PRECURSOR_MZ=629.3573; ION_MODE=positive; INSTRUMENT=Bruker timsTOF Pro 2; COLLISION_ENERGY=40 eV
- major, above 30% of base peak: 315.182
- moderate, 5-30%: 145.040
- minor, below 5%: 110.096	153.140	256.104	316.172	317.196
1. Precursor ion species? [2M+H]+
2. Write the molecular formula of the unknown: C17H22N4O2
3. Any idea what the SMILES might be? O=C(c1cccc2[nH]ncc12)N1CCC(C(=O)NCCC)CC1
4. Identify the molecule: 1-(1H-indazole-4-carbonyl)-N-propylpiperidine-4-carboxamide
